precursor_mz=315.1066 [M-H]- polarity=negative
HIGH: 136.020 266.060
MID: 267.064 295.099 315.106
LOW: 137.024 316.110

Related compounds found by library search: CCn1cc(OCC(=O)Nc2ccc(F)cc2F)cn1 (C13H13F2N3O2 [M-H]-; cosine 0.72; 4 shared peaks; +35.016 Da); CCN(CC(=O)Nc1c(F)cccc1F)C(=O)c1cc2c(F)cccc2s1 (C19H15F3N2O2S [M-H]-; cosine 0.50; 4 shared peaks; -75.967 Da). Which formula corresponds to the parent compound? C16H14F2N4O. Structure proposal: CCN(CC(=O)Nc1c(F)cccc1F)c1ccc(C#N)nc1. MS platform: Bruker timsTOF Pro 2. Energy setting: 20 eV. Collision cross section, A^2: 172.1.
